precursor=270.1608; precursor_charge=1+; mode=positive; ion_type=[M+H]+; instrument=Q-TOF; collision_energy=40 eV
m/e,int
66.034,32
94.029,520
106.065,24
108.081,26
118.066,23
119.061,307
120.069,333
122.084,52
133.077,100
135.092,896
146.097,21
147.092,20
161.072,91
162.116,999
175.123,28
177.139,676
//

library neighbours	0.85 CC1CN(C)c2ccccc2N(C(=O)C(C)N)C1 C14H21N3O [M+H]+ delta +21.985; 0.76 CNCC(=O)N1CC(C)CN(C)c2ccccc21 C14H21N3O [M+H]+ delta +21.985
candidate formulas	C13H20FN3O2 (-1.6 ppm), C16H19N3O (+2.6 ppm), C14H24NO2P (-3.5 ppm), C8H23N5O3S (+5.1 ppm), C9H16FN9 (+8.4 ppm); 12 CHNOPSFCl formulas within 10 ppm
formula	C16H19N3O
precursor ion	C16H20N3O+
fragments	177.139 C11H17N2+; 162.116 C10H14N2+; 135.092 C8H11N2+
smiles	CC1CN(C)c2ccccc2N(C(=O)c2ccc[nH]2)C1
